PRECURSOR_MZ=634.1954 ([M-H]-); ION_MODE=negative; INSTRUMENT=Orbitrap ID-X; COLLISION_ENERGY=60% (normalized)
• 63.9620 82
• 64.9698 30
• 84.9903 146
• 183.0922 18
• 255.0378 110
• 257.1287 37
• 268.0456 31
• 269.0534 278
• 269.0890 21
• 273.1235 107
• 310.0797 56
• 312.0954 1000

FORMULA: C29H32F3N5O6S
PRECURSOR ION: C29H31F3N5O6S-
FRAGMENTS: 84.9903 CF3O-, 63.9620 O2S-
GROUPS: lactam; imide; sulfonamide; urea; benzene ring; piperidine; trifluoromethyl
SMILES: Cc1cc(N2C(=O)NC(=O)C2(C)C)cc(C)c1CCS(=O)(=O)N1CCC2(CC1)N=C(c1ccc(OC(F)(F)F)cc1)NC2=O
